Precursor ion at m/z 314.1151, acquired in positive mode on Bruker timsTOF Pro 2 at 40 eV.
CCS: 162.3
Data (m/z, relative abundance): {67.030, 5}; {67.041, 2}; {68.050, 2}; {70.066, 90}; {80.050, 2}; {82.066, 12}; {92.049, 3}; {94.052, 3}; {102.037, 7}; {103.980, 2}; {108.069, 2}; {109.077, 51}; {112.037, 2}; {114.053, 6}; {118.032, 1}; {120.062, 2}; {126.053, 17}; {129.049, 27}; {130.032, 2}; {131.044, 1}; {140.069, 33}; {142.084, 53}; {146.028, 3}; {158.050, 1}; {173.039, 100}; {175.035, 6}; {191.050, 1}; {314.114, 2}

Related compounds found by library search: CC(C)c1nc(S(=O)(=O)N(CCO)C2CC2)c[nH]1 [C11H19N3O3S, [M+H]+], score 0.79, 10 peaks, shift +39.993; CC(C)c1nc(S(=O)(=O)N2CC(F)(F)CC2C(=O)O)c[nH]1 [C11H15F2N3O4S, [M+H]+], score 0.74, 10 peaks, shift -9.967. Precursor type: [M+H]+. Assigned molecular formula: C11H18F3N3O2S. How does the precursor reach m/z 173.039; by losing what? C5H10F3N. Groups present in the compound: sulfonamide; imidazole; trifluoromethyl. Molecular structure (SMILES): CCN(CCC(F)(F)F)S(=O)(=O)c1c[nH]c(C(C)C)n1.
